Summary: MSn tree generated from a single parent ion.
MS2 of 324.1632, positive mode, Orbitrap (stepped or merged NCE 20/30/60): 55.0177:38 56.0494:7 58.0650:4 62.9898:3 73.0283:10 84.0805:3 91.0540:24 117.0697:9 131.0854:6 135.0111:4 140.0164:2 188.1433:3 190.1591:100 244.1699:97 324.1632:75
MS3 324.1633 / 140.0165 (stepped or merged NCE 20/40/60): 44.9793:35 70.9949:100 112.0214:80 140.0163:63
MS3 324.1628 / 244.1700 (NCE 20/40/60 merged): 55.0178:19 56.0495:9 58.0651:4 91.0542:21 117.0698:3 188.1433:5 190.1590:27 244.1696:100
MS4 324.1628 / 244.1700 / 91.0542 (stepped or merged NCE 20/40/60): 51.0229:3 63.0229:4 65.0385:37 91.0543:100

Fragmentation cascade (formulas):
C17H26NO3S+, minus C11H20O2 gives C6H6NOS+
C17H26NO3S+, minus CH4O2S gives C16H22NO+, minus C9H15NO gives C7H7+
1. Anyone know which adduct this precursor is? [M+H]+
2. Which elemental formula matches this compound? C17H25NO3S
3. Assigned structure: c1cccc(CCC2CCN(C(=O)CCS(C)(=O)=O)CC2)c1
